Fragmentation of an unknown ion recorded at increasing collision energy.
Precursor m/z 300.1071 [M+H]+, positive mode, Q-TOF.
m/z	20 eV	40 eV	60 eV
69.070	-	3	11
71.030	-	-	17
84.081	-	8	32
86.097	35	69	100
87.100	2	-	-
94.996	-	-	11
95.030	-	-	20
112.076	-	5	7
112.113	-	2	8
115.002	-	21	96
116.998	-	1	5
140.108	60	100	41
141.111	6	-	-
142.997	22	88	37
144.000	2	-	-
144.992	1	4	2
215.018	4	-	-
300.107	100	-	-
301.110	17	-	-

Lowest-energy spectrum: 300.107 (C14H19FNO3S+) on top. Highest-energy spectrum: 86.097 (C5H12N+) on top.
FORMULA: C14H18FNO3S
SMILES: O=C(CCS(=O)(=O)c1ccccc1F)N1CCCCC1
NAME: 3-(2-fluorobenzenesulfonyl)-1-(piperidin-1-yl)propan-1-one
